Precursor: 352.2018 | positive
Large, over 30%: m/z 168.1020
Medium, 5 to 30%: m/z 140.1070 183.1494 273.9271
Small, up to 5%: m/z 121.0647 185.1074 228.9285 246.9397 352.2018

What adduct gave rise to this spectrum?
[M+H]+
Proposed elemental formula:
C21H25N3O2
Can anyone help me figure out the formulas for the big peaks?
185.1074 C12H13N2+; 168.1020 C9H14NO2+; 140.1070 C8H14NO+
Structure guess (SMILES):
O=C(CN1CCCCCCC1=O)NC(c1ccccc1)c1ccccn1
Compound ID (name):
2-(2-oxoazocan-1-yl)-N-[phenyl(pyridin-2-yl)methyl]acetamide
Instrument:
Orbitrap ID-X
Energy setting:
NCE 20
